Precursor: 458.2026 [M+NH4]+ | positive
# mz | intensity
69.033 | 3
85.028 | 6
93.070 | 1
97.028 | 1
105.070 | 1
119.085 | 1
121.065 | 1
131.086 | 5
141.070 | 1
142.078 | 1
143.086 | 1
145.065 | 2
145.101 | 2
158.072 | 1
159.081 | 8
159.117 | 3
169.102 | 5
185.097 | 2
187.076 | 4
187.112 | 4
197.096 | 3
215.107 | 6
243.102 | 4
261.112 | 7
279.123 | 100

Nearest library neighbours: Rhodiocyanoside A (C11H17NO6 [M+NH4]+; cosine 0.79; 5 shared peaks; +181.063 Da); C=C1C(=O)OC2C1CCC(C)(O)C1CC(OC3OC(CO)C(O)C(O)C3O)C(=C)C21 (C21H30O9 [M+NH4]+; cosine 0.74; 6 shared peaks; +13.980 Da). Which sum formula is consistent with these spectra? C21H28O10. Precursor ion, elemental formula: C21H32NO10+. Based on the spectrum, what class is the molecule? Carbohydrates and carbohydrate conjugates. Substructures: lactone; ketone; alcohol; glycoside. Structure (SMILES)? CC1=C2C(=O)C=C(COC3OC(CO)C(O)C(O)C3O)C2C2OC(=O)C(C)C2C(O)C1. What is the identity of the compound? Cichorioside B. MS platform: Orbitrap ID-X. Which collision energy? merged NCE 15/20/60.
